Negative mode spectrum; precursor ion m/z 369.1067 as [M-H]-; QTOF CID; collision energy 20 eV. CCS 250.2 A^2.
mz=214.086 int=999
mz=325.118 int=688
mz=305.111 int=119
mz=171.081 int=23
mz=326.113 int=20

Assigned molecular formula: C17H17F3N2O4
Product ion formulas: 325.118 C16H16F3N2O2-; 214.086 C13H12NO2-
Inferred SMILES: O=C(O)C1CN(C(=O)C2CC(=O)N(CC(F)(F)F)C2)Cc2ccccc21
